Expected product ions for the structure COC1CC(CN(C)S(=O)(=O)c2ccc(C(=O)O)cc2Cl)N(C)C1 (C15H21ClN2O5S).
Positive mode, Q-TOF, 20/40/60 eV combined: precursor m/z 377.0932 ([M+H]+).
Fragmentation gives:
mz,intensity,formula
80.050,3,C5H6N+
81.058,5,C5H7N+
82.066,14,C5H8N+
94.066,6,C6H8N+
96.081,20,C6H10N+
97.076,3,C5H9N2+
114.092,9,C6H12NO+
128.107,66,C7H14NO+
345.068,3,C14H18ClN2O4S+
377.094,100,C15H22ClN2O5S+
